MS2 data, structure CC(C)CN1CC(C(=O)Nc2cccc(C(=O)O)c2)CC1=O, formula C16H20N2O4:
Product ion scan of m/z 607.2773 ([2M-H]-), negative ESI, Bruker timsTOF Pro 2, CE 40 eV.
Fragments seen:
<masses>166.0871 174.0559 203.0826 259.1450 303.1350</masses>
<heights>22 22 50 372 999</heights>
